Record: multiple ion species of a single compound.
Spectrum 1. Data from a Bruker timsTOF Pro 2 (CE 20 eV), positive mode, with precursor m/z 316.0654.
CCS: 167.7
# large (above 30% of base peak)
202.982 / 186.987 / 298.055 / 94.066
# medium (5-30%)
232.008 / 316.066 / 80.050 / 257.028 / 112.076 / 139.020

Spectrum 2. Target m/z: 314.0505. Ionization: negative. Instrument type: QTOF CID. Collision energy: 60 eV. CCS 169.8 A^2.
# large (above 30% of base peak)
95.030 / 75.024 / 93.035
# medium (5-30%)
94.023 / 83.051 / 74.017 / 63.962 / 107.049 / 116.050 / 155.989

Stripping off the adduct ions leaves 315.0581 from 316.0654 as [M+H]+; 315.0578 from 314.0505 as [M-H]-.
Formula	C13H14FNO5S
Fragments	from the [M+H]+ precursor, 298.055 C13H13FNO4S+; 232.008 C8H7FNO4S+; 202.982 C7H4FO4S+; 186.987 C7H4FO3S+; 94.066 C6H8N+
Smiles	O=C(O)c1ccc(S(=O)(=O)N2CC(O)(C3CC3)C2)c(F)c1
